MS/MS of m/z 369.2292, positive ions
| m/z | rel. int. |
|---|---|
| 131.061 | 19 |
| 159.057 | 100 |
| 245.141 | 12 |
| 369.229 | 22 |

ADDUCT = [M+H]+
NEUTRAL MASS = 368.2212
CANDIDATE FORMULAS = C21H28N4O2 (+1.9 ppm), C20H33ClN2O2 (-3.1 ppm), C17H36O6S (-3.6 ppm), C18H32N4O2S (-7.3 ppm), C19H27F3N4 (+8.5 ppm); 41 CHNOPSFCl formulas within 10 ppm
FORMULA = C21H28N4O2
FRAGMENTS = 245.141 C13H17N4O+; 159.057 C9H7N2O+; 131.061 C8H7N2+
GROUPS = amide, benzene ring, piperazine, imidazole
SMILES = Cn1cnc2cc(C(=O)N3CCN(C(=O)CC4CCCCC4)CC3)ccc21
INSTRUMENT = Bruker timsTOF Pro 2
COLLISION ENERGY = 20/40/60 eV combined
CCS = 199.6
